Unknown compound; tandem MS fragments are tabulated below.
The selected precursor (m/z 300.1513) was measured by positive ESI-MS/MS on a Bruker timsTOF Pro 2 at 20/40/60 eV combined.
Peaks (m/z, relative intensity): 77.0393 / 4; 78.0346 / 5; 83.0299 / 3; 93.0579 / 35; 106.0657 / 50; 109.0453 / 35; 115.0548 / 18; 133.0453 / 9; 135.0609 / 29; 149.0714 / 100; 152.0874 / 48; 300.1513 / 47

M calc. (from [M+H]+): 300.1513 - 1.0073 = 299.1440 Da
Exam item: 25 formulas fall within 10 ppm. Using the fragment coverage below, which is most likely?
C14H19F2N3O2 -1.7 ppm, 97%
C17H18FN3O +2.1 ppm, 97%
C7H16F3N9O +3.5 ppm, 71%
C12H21N5O2S +8.1 ppm, 75%
C14H22FN3OS -9.2 ppm, 97%
Coverage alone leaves C17H18FN3O and C14H19F2N3O2 tied. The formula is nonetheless C17H18FN3O (+2.1 ppm, RDBE 10).
Candidate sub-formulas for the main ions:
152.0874 C9H11FN+, loss of C8H8N2O
149.0714 C8H9N2O+, loss of C9H10FN
135.0609 C9H8F+, loss of C8H11N3O
133.0453 C9H6F+, loss of C8H13N3O
115.0548 C9H7+, loss of C8H12FN3O
109.0453 C7H6F+, loss of C10H13N3O; fluorobenzyl
106.0657 C7H8N+, loss of C10H11FN2O
Which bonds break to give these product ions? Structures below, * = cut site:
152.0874 *NC1CC1c1cccc(F)c1
149.0714 *C(=O)NCCc1cccnc1
135.0609 *C1CC1c1cccc(F)c1
133.0453 *C1CC1c1cccc(F)c1
Result: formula C17H18FN3O, SMILES O=C(NCCc1cccnc1)NC1CC1c1cccc(F)c1
